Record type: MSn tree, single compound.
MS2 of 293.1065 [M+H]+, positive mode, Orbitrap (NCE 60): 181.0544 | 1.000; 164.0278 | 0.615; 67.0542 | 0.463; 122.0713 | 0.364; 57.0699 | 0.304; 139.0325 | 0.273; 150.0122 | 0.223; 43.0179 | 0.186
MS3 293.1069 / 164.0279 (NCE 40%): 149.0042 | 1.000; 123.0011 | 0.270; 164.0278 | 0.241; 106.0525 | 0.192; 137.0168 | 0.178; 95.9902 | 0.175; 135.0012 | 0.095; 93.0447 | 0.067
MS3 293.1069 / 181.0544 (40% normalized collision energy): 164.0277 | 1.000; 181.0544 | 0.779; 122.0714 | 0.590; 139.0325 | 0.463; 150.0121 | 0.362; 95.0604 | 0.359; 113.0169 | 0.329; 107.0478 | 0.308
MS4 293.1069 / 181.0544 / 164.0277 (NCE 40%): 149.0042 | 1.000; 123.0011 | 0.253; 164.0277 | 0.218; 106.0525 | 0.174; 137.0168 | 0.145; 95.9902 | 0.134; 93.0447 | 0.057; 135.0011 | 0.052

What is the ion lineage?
C13H17N4O2S+, minus C6H11NO2 gives C7H6N3S+
C13H17N4O2S+, minus C6H8O2 gives C7H9N4S+, minus H3N gives C7H6N3S+
Elemental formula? C13H16N4O2S. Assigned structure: C1CC(C(=O)Nc2nc(-c3cnn(C)c3)cs2)CCO1.
